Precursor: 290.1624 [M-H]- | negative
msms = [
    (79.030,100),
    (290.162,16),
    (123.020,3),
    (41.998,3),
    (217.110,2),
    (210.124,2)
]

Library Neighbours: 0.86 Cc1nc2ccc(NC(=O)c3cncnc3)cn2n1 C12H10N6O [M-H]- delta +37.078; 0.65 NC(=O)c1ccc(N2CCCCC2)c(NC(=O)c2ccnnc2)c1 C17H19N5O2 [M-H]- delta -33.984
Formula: C14H21N5O2
Rdbe: 7
Smiles: CN(C)C(=O)CN1CCC(NC(=O)c2ccnnc2)CC1
Instrument: Orbitrap ID-X
Collision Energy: NCE 30
